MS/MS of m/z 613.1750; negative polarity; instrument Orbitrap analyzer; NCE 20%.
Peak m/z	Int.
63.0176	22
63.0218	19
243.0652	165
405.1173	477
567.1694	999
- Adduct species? [M+HCOO]-
- MolecularFormula: C26H32O14
- Assign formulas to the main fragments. 567.1694 C26H31O14-; 405.1173 C20H21O9-; 243.0652 C14H11O4-
- Chemical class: Phenylpropanoids and polyketides > Stilbenes > Stilbene glycosides
- Natural-product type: Shikimates and Phenylpropanoids; Stilbenoids; Monomeric stilbenes
- Can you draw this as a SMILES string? OCC1OC(Oc2cc(O)cc(C=Cc3ccc(OC4OC(CO)C(O)C(O)C4O)cc3O)c2)C(O)C(O)C1O
- Annotated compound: Mulberroside A
- Associated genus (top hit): Morus
